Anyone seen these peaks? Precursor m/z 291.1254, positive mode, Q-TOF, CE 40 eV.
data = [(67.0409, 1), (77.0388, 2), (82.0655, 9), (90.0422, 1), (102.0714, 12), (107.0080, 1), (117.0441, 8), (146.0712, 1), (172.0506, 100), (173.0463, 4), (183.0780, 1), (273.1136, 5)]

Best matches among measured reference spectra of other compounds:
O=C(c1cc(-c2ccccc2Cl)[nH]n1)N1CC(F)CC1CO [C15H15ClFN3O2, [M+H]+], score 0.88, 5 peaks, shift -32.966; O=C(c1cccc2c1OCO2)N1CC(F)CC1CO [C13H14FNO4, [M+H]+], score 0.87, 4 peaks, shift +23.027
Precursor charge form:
[M+H]+
From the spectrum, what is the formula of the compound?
C14H15FN4O2
Fragmentation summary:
172.0506 C9H6N3O+, 102.0714 C5H9FN+, 82.0655 C5H8N+
Proposed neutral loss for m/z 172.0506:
C5H10FNO
Candidate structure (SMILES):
O=C(c1ncn(-c2ccccc2)n1)N1CC(F)CC1CO
